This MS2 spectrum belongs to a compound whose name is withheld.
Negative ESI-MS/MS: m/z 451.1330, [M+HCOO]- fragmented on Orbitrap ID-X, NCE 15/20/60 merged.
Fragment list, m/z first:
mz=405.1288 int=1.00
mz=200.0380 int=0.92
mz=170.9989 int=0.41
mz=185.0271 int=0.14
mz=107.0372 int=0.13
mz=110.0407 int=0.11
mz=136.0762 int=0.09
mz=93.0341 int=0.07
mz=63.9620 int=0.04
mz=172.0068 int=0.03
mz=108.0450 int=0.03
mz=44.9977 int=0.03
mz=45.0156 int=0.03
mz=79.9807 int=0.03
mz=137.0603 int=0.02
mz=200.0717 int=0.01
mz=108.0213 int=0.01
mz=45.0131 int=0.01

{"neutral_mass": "406.1363", "precursor_ion": "C21H24FN2O6S-", "fragments": "405.1288 C20H22FN2O4S-; 200.0380 C8H10NO3S-; 170.9989 C6H5NO3S-", "neutral_losses": "CH2O2 (formic acid from the adduct) to 405.1288", "formula": "C20H23FN2O4S", "rdbe": "10", "groups": "amide; sulfonamide; benzene ring; piperidine; aryl fluoride", "smiles": "CCOc1cccc(S(=O)(=O)N2CCC(C(=O)Nc3ccc(F)cc3)CC2)c1"}
